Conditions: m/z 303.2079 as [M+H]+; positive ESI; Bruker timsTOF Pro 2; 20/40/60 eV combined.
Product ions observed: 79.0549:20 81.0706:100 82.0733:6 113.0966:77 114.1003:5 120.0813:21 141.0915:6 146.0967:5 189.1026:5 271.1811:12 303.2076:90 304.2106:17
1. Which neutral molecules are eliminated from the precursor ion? CH4O (methanol) to 271.1811
2. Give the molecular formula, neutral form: C18H26N2O2
3. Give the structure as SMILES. COCC1(C(=O)N2CCC(c3ccncc3)CC2)CCCC1
